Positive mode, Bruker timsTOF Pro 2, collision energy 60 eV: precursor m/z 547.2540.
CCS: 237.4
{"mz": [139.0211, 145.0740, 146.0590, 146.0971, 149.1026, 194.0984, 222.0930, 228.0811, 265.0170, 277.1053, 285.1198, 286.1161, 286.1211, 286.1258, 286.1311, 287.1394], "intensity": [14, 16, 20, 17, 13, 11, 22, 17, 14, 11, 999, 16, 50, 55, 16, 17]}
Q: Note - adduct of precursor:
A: [2M+Na]+
Q: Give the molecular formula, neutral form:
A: C14H18N2O3
Q: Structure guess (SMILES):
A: CN1CCN(C(=O)C2COCCO2)c2ccccc21
